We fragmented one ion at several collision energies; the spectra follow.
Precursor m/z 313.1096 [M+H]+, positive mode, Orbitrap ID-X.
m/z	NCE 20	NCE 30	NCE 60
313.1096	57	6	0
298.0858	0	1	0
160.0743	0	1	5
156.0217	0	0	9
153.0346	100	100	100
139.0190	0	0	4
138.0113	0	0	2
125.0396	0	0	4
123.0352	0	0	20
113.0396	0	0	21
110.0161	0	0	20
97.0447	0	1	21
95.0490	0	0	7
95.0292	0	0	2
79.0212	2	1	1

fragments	153.0346 C8H6FO2+, 113.0396 C6H6FO+, 110.0161 C6H3FO+, 97.0447 C6H6F+
formula	C16H13FN4O2
smiles	COc1ccc(F)cc1C(=O)Nc1cccc(-c2ncn[nH]2)c1
